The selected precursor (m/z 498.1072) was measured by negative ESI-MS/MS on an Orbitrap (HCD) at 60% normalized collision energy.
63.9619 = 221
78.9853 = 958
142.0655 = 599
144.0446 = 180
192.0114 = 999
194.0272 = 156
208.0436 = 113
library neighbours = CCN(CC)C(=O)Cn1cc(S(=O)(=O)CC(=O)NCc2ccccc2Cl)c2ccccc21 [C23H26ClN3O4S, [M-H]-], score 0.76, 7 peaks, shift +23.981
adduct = [M+Cl]-
formula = C22H23F2N3O4S
fragments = 208.0436 C10H10NO2S-; 78.9853 CH3O2S-; 63.9619 O2S-
rdbe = 12
smiles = CCN(CC)C(=O)Cn1cc(S(=O)(=O)CC(=O)Nc2ccc(F)cc2F)c2ccccc21
